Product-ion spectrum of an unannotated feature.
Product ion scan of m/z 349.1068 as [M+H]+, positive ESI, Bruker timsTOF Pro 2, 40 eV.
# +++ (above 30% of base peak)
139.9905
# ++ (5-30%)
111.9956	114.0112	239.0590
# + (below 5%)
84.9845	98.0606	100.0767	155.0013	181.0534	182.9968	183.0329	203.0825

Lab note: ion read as [M+H]+, so M = 349.1068 - 1.0073 = 348.0995 Da.
Exam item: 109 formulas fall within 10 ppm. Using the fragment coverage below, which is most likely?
C9H17ClN10OS -0.2 ppm, 100%
C12H18FN4O5P -1.0 ppm, 100%
C16H17ClN4O3 +1.7 ppm, 100%
C15H17N4O4P +2.2 ppm, 100%
C14H16N6O3S -2.7 ppm, 100%
C16H17ClN4O3 and C15H17N4O4P tie on the fragments. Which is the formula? C16H17ClN4O3 (+1.7 ppm, RDBE 10).
Fragment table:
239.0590 C11H12ClN2O2+, loss of C5H6N2O
139.9905 C6H3ClNO+, loss of C10H15N3O2
114.0112 C5H5ClN+, loss of C11H13N3O3
111.9956 C5H3ClN+, loss of C11H15N3O3
Rough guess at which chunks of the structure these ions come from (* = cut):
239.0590 *C1C(C)OCCN1C(=O)c1ccncc1Cl
139.9905 *C(=O)c1ccncc1Cl
114.0112 *c1ccncc1Cl
111.9956 *c1ccncc1Cl
Pretty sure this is CC1OCCN(C(=O)c2ccncc2Cl)C1c1nc(C2CC2)no1 - formula checks out as C16H17ClN4O3.
Heads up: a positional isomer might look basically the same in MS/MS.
